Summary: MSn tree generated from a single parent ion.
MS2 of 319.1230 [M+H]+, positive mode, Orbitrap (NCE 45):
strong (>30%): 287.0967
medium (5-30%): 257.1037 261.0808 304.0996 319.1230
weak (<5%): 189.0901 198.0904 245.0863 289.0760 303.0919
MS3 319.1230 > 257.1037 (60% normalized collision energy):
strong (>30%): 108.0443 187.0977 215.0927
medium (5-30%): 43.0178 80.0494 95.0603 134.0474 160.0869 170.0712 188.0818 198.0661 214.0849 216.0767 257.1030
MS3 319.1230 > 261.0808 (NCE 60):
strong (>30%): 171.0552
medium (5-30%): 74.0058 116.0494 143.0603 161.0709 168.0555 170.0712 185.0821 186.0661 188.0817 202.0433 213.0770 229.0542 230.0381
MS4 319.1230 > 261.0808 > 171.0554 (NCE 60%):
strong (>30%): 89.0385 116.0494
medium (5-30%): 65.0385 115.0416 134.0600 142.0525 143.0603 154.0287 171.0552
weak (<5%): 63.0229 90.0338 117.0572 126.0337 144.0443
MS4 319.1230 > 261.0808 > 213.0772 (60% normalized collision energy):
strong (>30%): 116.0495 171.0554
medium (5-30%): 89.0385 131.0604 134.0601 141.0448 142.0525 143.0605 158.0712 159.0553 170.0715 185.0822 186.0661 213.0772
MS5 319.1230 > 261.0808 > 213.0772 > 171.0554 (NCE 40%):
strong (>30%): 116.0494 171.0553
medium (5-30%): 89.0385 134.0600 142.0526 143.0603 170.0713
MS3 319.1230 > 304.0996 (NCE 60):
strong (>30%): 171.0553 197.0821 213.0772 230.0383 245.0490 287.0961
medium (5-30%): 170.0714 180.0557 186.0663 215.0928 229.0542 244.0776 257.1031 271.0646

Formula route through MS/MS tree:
C15H19N4O2S+ -(C2H6S)-> C13H13N4O2+
C15H19N4O2S+ -(C3H6O)-> C12H13N4OS+ -(CH4S)-> C11H9N4O+ -(CH2N2)-> C10H7N2O+
C15H19N4O2S+ -(CH3)-> C14H16N4O2S+
FORMULA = C15H18N4O2S
SMILES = COc1ccc(NC(C)=O)cc1Nc1nc(SC)ncc1C
